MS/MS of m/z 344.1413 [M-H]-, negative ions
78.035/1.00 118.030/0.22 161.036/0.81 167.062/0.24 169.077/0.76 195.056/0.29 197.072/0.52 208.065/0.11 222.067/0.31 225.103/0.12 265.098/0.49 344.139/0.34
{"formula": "C21H19N3O2", "fragments": "169.077 C11H9N2-; 161.036 C8H5N2O2-; 78.035 C5H4N-", "smiles": "CC(NC(=O)c1ccccc1NC(=O)c1ccncc1)c1ccccc1", "name": "N-{2-[(1-phenylethyl)carbamoyl]phenyl}pyridine-4-carboxamide", "instrument": "Bruker timsTOF Pro 2", "collision_energy": "40 eV", "ccs": "182.1"}
